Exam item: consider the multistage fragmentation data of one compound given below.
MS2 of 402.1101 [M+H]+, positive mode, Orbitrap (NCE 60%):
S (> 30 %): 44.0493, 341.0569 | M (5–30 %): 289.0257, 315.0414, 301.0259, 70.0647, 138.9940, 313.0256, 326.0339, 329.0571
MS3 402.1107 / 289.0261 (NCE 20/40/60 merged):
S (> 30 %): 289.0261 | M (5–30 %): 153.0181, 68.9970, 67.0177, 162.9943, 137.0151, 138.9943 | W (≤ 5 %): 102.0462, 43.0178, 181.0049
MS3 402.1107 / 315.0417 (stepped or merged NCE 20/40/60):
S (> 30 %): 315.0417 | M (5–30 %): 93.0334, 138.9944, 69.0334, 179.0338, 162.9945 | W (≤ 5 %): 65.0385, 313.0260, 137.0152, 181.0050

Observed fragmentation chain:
C21H21ClNO5+, minus C6H11NO gives C15H10ClO4+
C21H21ClNO5+, minus C4H9NO gives C17H12ClO4+
1. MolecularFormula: C21H20ClNO5
2. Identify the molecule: riviciclib
3. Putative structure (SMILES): c1(O)cc(O)c(C2CCN(C)C2CO)c2oc(-c3ccccc3Cl)cc(=O)c12
